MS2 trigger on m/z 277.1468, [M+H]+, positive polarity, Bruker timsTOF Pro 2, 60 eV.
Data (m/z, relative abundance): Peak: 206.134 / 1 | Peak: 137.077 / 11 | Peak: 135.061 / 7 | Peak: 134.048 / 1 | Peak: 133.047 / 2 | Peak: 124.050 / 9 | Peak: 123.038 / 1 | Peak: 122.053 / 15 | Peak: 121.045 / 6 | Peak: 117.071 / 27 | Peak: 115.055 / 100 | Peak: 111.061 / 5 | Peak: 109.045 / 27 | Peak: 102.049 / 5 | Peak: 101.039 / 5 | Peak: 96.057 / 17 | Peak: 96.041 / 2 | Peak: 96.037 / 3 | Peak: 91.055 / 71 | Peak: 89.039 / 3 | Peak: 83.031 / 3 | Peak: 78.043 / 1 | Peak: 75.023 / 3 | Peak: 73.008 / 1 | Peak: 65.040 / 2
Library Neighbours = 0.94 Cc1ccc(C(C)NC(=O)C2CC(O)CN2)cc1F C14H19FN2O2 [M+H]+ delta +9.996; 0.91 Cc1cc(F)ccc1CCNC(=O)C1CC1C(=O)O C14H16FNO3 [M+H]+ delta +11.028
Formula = C14H17FN4O
Diagnostic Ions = 109.045 = fluorobenzyl
Smiles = c1(C)cc(C(C)NC(=O)Cc2nc(C)n[nH]2)ccc1F
